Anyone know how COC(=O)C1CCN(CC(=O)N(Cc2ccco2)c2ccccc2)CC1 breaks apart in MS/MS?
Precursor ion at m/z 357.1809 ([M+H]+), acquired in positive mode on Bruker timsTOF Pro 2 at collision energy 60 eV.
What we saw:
67.0546, 3 = C5H7+; 71.0488, 2 = C4H7O+; 81.0335, 100 = C5H5O+; 85.0645, 4 = C5H9O+; 94.0654, 6 = C6H8N+; 95.0492, 4 = C6H7O+; 96.0808, 20 = C6H10N+; 113.0600, 94 = C6H9O2+; 124.0765, 5 = C7H10NO+; 126.0909, 4 = C7H12NO+; 127.0760, 4 = C7H11O2+; 156.1025, 70 = C8H14NO2+
